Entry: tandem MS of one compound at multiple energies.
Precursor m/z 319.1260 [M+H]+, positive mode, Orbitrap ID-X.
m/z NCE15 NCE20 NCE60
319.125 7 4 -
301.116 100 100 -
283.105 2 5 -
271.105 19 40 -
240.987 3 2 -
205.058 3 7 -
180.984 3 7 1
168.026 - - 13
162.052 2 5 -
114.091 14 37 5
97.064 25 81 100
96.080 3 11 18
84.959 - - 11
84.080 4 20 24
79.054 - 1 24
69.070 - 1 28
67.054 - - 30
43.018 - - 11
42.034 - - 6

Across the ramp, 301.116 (C14H16F3N2O2+) is the base peak at the low end and 97.064 (C6H9O+) at the high end.
Major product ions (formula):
301.116 C14H16F3N2O2+, 271.105 C13H14F3N2O+, 168.026 C8H4F2NO+, 114.091 C6H12NO+, 97.064 C6H9O+, 96.080 C6H10N+, 84.080 C5H10N+, 79.054 C6H7+
Anyone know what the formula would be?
C14H17F3N2O3
Structure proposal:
O=C(NCC1(O)CCOCC1)Nc1ccccc1C(F)(F)F
